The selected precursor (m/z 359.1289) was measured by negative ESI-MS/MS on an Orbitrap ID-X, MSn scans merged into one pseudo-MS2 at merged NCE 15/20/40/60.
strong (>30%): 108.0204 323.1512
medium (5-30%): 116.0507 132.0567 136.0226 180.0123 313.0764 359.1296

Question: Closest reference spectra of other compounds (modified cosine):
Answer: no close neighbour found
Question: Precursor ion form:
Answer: [M+Cl]-
Question: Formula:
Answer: C18H20N4O2
Question: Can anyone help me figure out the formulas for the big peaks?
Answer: 323.1512 C18H19N4O2-, 132.0567 C7H6N3-, 108.0204 C4H2N3O-
Question: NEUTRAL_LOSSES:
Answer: ClH (hydrogen chloride) to 323.1512
Question: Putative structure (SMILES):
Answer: O=C(Cn1ccc2ccccc21)Nc1cnn(C2CCOCC2)c1
